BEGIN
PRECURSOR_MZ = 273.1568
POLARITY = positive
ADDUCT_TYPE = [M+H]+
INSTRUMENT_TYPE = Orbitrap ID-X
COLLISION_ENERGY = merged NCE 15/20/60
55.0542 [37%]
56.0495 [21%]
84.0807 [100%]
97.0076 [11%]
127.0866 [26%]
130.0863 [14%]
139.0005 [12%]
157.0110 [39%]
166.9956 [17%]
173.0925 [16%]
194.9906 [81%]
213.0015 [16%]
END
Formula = C11H20N4O4
Groups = carboxylic acid; primary amine; carbamate
Smiles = CC1(CCOC(=O)NCCCCC(N)C(=O)O)N=N1
